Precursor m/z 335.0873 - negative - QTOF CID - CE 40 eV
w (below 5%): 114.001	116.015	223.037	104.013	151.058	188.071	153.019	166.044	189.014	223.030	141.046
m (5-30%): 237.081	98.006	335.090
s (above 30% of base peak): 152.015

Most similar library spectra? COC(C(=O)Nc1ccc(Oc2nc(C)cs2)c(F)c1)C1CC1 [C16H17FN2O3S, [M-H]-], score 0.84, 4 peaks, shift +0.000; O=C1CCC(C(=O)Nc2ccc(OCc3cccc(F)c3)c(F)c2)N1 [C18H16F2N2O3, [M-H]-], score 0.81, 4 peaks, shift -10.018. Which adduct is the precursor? [M-H]-. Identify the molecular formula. C16H17FN2O3S. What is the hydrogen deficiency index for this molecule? 9. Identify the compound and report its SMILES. Cc1csc(Oc2ccc(NC(=O)CC3CCCO3)cc2F)n1.
